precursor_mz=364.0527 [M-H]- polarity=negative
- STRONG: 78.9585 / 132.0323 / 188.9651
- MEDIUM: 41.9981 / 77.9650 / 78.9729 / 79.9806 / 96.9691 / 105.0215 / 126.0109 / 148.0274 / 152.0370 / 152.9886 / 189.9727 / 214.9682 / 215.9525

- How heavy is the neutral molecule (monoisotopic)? 365.0601
- Give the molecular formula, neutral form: C16H16ClN3O3S
- Exercise: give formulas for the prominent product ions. 214.9682 C7H4ClN2O2S-; 77.9650 NO2S-; 41.9981 CNO-
- Neutral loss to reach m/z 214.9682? C9H11NO
- Structural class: Benzene and substituted derivatives / Benzenesulfonamides
- 2D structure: c1(C(=O)NN2c3ccccc3CC2C)ccc(Cl)c(S(N)(=O)=O)c1
- Name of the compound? Indapamide
- Instrument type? Orbitrap ID-X
- CE: NCE 45
